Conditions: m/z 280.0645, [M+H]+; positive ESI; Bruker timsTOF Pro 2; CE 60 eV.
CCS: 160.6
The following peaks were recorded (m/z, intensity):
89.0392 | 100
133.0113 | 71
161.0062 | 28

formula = C13H13NO4S
smiles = CC(O)(CNC(=O)c1csc2ccccc12)C(=O)O
